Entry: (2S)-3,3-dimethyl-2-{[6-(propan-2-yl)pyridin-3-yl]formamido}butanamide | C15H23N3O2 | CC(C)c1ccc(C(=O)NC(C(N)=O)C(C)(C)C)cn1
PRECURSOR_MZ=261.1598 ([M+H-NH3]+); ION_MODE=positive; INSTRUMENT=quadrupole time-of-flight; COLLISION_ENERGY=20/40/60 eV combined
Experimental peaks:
| Product m/z | Relative (%) |
| ----- | ----- |
| 77.0414 | 24 |
| 79.0544 | 100 |
| 92.0505 | 69 |
| 120.0818 | 53 |
| 124.1000 | 16 |
| 152.0721 | 6 |
| 233.1665 | 70 |
